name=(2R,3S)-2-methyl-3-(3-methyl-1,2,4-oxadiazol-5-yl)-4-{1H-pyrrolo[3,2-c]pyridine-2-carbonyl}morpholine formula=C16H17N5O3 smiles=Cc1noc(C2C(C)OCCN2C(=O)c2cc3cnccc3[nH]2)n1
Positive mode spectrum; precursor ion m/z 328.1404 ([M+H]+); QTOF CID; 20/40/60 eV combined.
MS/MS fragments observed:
Peak m/z & abundance & ion \\
90.034 & 0.06 &  \\
117.046 & 0.59 & C7H5N2+ \\
145.041 & 1.00 & C8H5N2O+ \\
163.051 & 0.04 & C8H7N2O2+ \\
244.109 & 0.03 & C13H14N3O2+ \\
328.141 & 0.69 & C16H18N5O3+ \\
Ion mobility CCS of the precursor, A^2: 181.1
